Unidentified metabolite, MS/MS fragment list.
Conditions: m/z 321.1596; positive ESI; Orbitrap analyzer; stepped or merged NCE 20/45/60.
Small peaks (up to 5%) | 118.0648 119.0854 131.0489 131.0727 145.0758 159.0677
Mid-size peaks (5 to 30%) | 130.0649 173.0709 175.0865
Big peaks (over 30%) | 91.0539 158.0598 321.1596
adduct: [M+H]+
formula: C20H20N2O2
smiles: c1nc(-c2ccoc2)ccc1CNC(=O)C(CC)c1ccccc1
